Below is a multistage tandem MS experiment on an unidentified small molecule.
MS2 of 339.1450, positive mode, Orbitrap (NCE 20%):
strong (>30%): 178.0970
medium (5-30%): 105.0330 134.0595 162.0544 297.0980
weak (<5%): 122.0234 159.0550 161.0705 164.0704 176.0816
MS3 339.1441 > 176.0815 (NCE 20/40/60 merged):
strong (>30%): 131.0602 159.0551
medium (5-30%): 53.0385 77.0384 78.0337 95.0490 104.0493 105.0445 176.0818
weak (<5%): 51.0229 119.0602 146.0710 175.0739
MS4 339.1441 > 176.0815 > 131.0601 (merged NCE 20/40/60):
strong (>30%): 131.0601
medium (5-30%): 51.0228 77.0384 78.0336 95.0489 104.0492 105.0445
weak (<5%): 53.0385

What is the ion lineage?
C18H19N4O3+ -(C9H9NO2)-> C9H10N3O+ -(CH3NO)-> C8H7N2+
adduct: [M+H]+
formula: C18H18N4O3
smiles: CC(=O)Nc1ccc(C=NNC(=O)CNC(=O)c2ccccc2)cc1
